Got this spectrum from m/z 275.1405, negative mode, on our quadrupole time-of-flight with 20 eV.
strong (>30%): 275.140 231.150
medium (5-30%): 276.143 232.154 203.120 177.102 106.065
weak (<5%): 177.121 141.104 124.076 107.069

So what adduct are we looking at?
[M-H]-
Candidate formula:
C15H20N2O3
How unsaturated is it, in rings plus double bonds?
7
Output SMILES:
C1(N(C)CC(=O)Nc2cc(C)cc(C(=O)O)c2)CCC1
